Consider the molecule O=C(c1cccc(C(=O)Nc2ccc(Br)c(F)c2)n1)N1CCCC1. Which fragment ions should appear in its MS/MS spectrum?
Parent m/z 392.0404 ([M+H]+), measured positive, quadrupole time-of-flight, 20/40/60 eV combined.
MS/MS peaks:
+++, >30%: 78.035 175.087 [C10H11N2O+] 266.957 392.041 [C17H16BrFN3O2+]. ++, 5-30%: 70.066 [C4H8N+] 106.029 [C6H4NO+] 147.092 [C9H11N2+] 188.038 203.082 [C11H11N2O2+] 276.977 [C12H7BrFN2+] 374.030 [C17H14BrFN3O+]. +, <5%: 80.050 119.061 187.951 [C6H4BrFN+] 193.097 221.091.
CCS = 188.7
